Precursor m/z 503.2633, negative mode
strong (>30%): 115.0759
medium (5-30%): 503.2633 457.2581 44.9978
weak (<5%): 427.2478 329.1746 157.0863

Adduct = [M+HCOO]-
Neutral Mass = 458.2668
Formula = C27H38O6
Fragments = 457.2581 C27H37O6-, 115.0759 C6H11O2-, 44.9978 CHO2-
Neutral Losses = CH2O2 (formic acid from the adduct) to 457.2581
Class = Pregnane steroids
Name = prednisolone tebutate
Smiles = O=C(COC(=O)CC(C)(C)C)C1(O)CCC2C3CCC4=CC(=O)C=CC4(C)C3C(O)CC21C
Instrument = Orbitrap ID-X
Collision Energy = NCE 15%
